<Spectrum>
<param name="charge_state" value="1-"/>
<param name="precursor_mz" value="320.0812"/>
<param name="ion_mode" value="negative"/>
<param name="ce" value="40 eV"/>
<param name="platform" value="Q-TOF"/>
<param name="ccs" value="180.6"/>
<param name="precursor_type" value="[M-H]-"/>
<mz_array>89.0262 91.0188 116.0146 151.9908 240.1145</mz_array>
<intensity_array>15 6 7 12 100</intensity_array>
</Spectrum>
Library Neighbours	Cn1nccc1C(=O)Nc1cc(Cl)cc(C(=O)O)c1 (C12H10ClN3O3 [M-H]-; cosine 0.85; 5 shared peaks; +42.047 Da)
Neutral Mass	321.0880
Formula	C15H16ClN3O3
Fragments	240.1145 C14H14N3O-; 151.9908 C7H3ClNO-; 116.0146 C7H2NO-; 91.0188 C6H3O-
Smiles	OC(=O)c1cc(Cl)cc(NC(=O)c2cc(C(C)C)nn2C)c1
